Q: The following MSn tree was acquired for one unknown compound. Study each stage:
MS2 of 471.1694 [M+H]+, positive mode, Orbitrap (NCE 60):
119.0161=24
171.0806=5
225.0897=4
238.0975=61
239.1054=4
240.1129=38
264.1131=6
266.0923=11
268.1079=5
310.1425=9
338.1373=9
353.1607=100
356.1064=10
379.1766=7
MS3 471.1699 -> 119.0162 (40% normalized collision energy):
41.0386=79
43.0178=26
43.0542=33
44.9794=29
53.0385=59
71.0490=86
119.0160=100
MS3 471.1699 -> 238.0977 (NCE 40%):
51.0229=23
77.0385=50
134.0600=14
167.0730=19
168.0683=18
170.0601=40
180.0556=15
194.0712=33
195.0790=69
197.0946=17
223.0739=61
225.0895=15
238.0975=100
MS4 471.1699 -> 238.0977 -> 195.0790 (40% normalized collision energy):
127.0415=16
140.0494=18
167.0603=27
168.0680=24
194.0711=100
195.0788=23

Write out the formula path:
C23H27N4O5S+ -(C19H20N4O3)-> C4H7O2S+
C23H27N4O5S+ -(C9H15NO4S)-> C14H12N3O+
{"formula": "C23H26N4O5S", "smiles": "COc1ccc(-c2cc(C(=O)N3CCOCC3)c3c(C)nn(C4CCS(=O)(=O)C4)c3n2)cc1"}
